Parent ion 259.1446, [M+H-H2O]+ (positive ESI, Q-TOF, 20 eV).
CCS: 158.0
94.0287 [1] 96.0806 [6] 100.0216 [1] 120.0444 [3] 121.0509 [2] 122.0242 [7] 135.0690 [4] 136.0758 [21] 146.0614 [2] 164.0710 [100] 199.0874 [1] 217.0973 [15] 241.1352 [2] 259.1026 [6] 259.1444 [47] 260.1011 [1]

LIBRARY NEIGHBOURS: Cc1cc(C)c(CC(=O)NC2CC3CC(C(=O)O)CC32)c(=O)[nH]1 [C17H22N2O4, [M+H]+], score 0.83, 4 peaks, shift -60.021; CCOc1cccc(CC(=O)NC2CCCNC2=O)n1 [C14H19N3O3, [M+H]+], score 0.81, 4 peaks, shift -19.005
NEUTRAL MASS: 276.1474
FORMULA: C15H20N2O3
SMILES: CCCOc1cccnc1C(=O)N1CC(O)C2(CC2)C1
